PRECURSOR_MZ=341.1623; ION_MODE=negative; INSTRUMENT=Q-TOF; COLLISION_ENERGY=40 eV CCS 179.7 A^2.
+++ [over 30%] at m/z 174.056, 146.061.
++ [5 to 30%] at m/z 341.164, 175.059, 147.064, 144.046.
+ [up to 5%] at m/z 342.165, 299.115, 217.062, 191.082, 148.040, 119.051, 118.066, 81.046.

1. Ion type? [M-H]-
2. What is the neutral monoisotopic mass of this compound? 342.1692
3. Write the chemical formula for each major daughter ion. 217.062 C11H9N2O3-; 174.056 C10H8NO2-; 146.061 C9H8NO-; 144.046 C9H6NO-
4. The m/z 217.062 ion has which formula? C11H9N2O3-
5. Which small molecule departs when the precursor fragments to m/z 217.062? C7H12N2
6. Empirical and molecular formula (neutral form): C18H22N4O3
7. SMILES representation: C(C(=O)NC(C)c1ccc2c(c1)NC(=O)CO2)c1ccn(C(C)C)n1
